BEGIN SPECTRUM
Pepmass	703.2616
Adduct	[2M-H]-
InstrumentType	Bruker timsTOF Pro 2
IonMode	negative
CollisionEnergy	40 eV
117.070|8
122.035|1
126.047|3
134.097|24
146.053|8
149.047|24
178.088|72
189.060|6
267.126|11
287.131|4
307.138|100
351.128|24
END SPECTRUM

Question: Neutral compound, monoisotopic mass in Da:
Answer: 352.1347
Question: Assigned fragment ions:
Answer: 267.126 C15H15N4O-, 189.060 C6H7F2N4O-, 178.088 C10H12NO2-, 149.047 C6H5N4O-, 146.053 C5H6F2N3-, 134.097 C9H12N-, 126.047 C5H5FN3-, 117.070 C9H9-
Question: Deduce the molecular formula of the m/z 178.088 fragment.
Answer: C10H12NO2-
Question: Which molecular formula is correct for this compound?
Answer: C16H18F2N4O3
Question: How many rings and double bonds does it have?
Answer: 9
Question: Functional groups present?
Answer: carboxylic acid; urea; benzene ring; pyrazole
Question: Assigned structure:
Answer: Cn1ncc(NC(=O)NCC(C)(C(=O)O)c2ccccc2)c1C(F)F
